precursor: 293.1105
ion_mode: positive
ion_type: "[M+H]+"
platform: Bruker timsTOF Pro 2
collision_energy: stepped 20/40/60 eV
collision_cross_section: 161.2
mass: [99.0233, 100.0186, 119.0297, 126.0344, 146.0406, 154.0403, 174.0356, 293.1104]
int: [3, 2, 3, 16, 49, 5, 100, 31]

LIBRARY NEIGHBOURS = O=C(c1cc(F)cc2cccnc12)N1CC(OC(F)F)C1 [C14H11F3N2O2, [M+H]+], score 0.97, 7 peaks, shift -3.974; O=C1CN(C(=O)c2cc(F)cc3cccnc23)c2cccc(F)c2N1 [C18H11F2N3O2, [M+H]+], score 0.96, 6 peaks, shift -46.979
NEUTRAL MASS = 292.1023
FORMULA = C15H14F2N2O2
GROUPS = amide, benzene ring, pyridine, morpholine, aryl fluoride
SMILES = O=C(c1cc(F)cc2cccnc12)N1CCOC(CF)C1
